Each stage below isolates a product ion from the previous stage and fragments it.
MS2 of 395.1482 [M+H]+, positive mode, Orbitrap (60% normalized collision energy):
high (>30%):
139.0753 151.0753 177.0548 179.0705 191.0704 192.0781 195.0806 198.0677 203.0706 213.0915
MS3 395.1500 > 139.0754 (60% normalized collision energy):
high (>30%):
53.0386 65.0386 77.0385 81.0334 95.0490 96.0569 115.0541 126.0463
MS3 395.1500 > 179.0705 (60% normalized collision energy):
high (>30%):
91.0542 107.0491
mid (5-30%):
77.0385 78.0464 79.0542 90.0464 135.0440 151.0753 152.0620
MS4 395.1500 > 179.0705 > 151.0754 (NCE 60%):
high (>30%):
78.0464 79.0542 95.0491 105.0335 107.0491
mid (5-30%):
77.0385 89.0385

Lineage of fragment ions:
C23H23O6+ -(C15H12O4)-> C8H11O2+
C23H23O6+ -(C13H12O3)-> C10H11O3+ -(CO)-> C9H11O2+
What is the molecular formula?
C23H22O6
Which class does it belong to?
Phenylpropanoids and polyketides > Isoflavonoids > Rotenoids
Which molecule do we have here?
Deguelin
Propose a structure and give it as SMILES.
COc1cc2c(cc1OC)C1C(=O)c3ccc4c(c3OC1CO2)C=CC(C)(C)O4
